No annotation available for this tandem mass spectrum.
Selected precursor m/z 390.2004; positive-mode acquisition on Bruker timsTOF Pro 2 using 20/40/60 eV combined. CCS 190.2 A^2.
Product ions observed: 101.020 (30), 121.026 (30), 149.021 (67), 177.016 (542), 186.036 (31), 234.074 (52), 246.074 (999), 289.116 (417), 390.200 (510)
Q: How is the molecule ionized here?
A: [M+H]+
Q: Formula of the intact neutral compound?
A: C18H26F3N3O3
Q: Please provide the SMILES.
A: CCN(CC)C(=O)CN1CCCN(C(=O)c2cc(C)oc2C(F)(F)F)CC1
